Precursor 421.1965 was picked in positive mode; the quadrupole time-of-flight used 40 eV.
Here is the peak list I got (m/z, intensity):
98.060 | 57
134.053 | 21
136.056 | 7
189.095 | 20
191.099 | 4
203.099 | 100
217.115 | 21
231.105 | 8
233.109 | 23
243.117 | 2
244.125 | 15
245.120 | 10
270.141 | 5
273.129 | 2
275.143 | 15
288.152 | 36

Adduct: [M+H]+
Neutral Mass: 420.1885
Formula: C20H23F3N6O
Rdbe: 11
Groups: tertiary amine, benzene ring, morpholine, pyrazole, aryl fluoride
Smiles: Cc1nn(-c2ccccc2F)c(C)c1C1COCCN1Cc1ncnn1CC(F)F
